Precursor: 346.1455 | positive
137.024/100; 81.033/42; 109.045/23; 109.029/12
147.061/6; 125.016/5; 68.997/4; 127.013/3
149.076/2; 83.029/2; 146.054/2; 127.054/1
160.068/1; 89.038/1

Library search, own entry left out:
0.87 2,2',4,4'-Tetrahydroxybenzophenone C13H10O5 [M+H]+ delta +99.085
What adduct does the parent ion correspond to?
[M+H]+
Neutral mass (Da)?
345.1376
Which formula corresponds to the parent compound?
C19H20FNO4
Which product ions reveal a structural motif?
109.045 = fluorobenzyl
Does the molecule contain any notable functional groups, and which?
amide, phenol, benzene ring, aryl fluoride
What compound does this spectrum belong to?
N-{[4-(4-fluorophenyl)oxan-4-yl]methyl}-2,4-dihydroxybenzamide
Compound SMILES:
c1(C(=O)NCC2(c3ccc(F)cc3)CCOCC2)ccc(O)cc1O
Which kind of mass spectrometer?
Bruker timsTOF Pro 2
Energy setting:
60 eV
CCS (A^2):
181.8
